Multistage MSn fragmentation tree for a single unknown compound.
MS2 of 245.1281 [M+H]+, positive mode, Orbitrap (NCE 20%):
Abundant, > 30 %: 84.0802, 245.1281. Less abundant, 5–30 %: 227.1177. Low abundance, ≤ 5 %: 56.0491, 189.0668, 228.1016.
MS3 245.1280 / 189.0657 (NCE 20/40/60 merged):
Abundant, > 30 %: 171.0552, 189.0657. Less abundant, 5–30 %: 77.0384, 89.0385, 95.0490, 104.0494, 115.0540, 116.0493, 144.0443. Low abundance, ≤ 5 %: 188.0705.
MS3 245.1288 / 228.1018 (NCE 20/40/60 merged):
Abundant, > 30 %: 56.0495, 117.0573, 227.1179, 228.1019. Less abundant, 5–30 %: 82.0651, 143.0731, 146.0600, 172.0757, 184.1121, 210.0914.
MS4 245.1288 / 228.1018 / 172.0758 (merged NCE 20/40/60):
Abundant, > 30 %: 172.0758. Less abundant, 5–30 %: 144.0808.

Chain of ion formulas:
C14H17N2O2+, minus C4H8 gives C10H9N2O2+
C14H17N2O2+, minus H3N gives C14H14NO2+, minus C3H4O gives C11H10NO+
Q: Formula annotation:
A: C14H16N2O2
Q: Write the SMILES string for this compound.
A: O=C(O)c1ccc2[nH]cc(C3CCNCC3)c2c1
Q: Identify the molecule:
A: 3-(piperidin-4-yl)-1H-indole-5-carboxylic acid
